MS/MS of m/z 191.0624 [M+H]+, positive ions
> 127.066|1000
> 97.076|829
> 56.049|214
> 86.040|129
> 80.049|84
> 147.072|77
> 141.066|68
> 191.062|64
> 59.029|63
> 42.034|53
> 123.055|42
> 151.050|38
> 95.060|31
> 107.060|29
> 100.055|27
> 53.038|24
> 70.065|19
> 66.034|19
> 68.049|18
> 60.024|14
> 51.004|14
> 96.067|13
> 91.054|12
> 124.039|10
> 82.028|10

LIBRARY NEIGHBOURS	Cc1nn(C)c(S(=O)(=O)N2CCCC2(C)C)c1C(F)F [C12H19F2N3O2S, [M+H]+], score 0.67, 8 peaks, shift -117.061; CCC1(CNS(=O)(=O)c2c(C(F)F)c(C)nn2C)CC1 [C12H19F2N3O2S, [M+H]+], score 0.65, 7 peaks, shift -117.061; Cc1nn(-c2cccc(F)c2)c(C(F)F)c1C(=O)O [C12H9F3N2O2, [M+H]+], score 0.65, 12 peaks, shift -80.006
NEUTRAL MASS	190.0554
CANDIDATE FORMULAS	C12H11Cl (+1.0 ppm), C7H8F2N2O2 (-1.4 ppm), C8H12FO2P (-4.1 ppm), C10H7FN2O (+4.6 ppm), C9H12ClFO (-5.0 ppm)
FORMULA	C7H8F2N2O2
NEUTRAL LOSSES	CO2 (carbon dioxide) to 147.072
GROUPS	carboxylic acid, pyrazole
SMILES	Cc1nn(C)c(C(F)F)c1C(=O)O
INSTRUMENT	Orbitrap ID-X
COLLISION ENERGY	NCE 45%
